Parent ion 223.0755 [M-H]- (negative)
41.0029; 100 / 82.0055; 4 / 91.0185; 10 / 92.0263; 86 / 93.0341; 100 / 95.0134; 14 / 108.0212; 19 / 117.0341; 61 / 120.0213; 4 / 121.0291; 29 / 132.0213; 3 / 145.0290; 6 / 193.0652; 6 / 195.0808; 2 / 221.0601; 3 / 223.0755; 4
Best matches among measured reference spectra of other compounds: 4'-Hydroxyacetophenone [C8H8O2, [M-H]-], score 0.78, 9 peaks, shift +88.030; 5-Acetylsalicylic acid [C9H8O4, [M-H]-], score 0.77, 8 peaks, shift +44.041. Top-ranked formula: C15H12O2. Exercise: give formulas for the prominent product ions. 117.0341 C8H5O-; 93.0341 C6H5O-; 92.0263 C6H4O-. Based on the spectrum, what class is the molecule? Phenylpropanoids and polyketides > Linear 1,3-diarylpropanoids > Chalcones and dihydrochalcones. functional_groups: ketone, phenol, benzene ring. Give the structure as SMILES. O=C(C=Cc1ccccc1)c1ccc(O)cc1. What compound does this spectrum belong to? 4'-Hydroxychalcone. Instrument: Orbitrap ID-X. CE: 60% (normalized).
